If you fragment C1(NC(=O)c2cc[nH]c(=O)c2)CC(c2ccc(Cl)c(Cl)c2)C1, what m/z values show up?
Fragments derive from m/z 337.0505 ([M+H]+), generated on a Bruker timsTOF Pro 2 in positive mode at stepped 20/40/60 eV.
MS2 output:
337.0518:100 137.0716:64 95.0372:20 92.0501:19 119.0611:18 110.0609:17 165.0667:14 120.0452:11 121.0407:5 129.0706:5 77.0265:4 139.0512:3 94.0290:2 158.9766:2 78.0343:2
